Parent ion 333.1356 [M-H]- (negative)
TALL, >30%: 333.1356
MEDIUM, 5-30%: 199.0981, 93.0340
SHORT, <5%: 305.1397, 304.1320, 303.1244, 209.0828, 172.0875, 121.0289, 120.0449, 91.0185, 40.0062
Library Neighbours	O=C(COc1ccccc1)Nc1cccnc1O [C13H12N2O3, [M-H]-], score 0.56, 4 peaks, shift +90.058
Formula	C19H18N4O2
Fragments	305.1397 C18H17N4O-; 199.0981 C11H11N4-; 93.0340 C6H5O-
Neutral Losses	CO (carbon monoxide) to 305.1397
Rdbe	13
Smiles	Cc1ccc(-c2nnc(C)c(NCc3ccc4c(c3)OCO4)n2)cc1
Name	N-[(2H-1,3-BENZODIOXOL-5-YL)METHYL]-6-METHYL-3-(4-METHYLPHENYL)-1,2,4-TRIAZIN-5-AMINE
Instrument	Orbitrap ID-X
Collision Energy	stepped or merged NCE 20/45/60
